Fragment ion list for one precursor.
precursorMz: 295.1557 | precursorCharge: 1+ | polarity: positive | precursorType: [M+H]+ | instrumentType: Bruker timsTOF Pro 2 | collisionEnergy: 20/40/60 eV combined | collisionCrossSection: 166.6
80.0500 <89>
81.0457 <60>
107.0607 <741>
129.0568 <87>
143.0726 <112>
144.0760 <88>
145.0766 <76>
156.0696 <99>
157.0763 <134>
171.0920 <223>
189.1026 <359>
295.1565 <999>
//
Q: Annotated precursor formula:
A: C17H19N4O+
Q: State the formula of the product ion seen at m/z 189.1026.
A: C11H13N2O+
Q: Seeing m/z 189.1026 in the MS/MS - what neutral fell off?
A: C6H6N2
Q: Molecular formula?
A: C17H18N4O
Q: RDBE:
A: 11
Q: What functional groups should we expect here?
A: aniline nitrogen; benzene ring; pyridine; morpholine; pyrazole
Q: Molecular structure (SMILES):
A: c1(N2CCOC(Cn3cccn3)C2)ccnc2ccccc12
